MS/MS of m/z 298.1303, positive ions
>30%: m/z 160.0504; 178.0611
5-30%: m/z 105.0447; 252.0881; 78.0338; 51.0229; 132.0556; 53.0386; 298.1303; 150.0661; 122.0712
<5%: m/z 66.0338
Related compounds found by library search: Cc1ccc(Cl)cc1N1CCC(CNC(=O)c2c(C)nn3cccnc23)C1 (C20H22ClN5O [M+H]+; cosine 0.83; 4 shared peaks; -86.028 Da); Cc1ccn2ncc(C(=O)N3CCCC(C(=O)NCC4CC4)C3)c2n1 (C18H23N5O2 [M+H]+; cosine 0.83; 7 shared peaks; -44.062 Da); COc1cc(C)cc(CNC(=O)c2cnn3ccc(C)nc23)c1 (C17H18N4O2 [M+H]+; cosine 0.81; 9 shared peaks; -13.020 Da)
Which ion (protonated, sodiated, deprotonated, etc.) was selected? [M+H]+
Give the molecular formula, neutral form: C15H15N5O2
Assigned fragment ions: 252.0881 C13H10N5O+, 160.0504 C8H6N3O+, 132.0556 C7H6N3+, 105.0447 C6H5N2+, 78.0338 C5H4N+, 66.0338 C4H4N+
SMILES: CCOc1ncccc1NC(=O)c1cnn2ccc(C)nc12
Instrument: Orbitrap ID-X, MSn scans merged into one pseudo-MS2
Which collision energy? NCE 20/30/40/60 merged
